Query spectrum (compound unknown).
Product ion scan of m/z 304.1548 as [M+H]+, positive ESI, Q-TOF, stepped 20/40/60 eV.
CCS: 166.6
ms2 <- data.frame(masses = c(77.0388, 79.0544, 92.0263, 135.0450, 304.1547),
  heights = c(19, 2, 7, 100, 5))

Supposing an [M+H]+ ion, M works out to 304.1548 - 1.0073 = 303.1475 Da.
Filtering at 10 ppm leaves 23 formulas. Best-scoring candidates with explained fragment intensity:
C10H21N7O2S -0.7 ppm, 100%
C17H21NO4 +1.5 ppm, 100%
C14H22FNO5 -2.2 ppm, 100%
Result: C17H21NO4 (+1.5 ppm, RDBE 8). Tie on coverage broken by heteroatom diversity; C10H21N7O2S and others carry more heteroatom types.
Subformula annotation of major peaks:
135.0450 C8H7O2+, loss of C9H15NO2; methylenedioxybenzyl or methoxybenzoyl
92.0263 C6H4O+, loss of C11H18NO3
77.0388 C6H5+, loss of C11H17NO4; phenyl
Fragment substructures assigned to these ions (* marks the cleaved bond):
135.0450 *C(=O)c1ccccc1OC
92.0263 *Oc1ccccc1*
77.0388 *c1ccccc1*
Annotated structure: 1-(2-methoxybenzoyl)-octahydro-1H-indole-2-carboxylic acid (C17H21NO4), COc1ccccc1C(=O)N1C(C(=O)O)CC2CCCCC21
